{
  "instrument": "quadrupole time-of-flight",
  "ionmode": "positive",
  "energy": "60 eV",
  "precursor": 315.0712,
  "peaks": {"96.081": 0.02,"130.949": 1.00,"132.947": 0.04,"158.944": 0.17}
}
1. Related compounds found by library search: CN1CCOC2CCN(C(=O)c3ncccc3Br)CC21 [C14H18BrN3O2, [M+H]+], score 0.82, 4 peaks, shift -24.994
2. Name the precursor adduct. [M+H]+
3. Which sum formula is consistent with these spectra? C13H19BrN2O2
4. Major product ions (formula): 158.944 C5H4BrO+; 130.949 C4H4Br+
5. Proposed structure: NC(=O)CCC1CCCN(Cc2ccc(Br)o2)C1
